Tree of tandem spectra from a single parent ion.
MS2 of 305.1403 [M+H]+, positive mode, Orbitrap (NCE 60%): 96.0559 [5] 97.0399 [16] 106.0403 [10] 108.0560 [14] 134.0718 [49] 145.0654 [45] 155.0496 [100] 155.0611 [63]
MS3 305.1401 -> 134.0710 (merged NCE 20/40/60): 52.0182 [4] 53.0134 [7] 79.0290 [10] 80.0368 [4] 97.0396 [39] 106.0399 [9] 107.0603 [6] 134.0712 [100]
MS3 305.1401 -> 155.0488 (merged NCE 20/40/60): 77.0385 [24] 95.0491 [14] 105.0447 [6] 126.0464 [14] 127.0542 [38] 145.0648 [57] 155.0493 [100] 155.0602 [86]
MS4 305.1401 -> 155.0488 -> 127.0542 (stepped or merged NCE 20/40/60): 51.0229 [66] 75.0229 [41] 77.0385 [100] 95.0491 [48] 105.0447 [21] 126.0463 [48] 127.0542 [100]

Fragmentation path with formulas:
C18H17N4O+ -(C11H9NO)-> C7H8N3+
C18H17N4O+ -(C7H10N4)-> C11H7O+ -(CO)-> C10H7+
Q: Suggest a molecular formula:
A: C18H16N4O
Q: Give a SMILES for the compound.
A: C1C(Nc2ncccn2)CN1C(=O)c1cccc2ccccc12
